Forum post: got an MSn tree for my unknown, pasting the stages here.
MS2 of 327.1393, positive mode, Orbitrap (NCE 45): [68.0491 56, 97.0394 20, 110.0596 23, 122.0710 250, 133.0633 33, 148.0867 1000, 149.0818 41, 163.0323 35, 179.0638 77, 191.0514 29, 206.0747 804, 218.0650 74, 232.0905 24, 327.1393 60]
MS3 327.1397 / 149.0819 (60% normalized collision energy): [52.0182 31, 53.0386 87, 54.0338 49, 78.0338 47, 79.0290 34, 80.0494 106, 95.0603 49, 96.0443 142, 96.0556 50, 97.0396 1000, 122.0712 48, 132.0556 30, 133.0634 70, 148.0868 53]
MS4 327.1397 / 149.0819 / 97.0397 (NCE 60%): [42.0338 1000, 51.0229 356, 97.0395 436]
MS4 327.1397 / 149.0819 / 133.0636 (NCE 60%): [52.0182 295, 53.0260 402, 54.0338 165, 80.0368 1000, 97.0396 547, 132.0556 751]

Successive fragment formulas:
C16H19N6S+, minus C9H10N2S gives C7H9N4+, minus H2N gives C7H7N3+
Adduct: [M+H]+
Formula: C16H18N6S
Smiles: CCc1nc(N2CCN(c3ncccn3)CC2)c2ccsc2n1
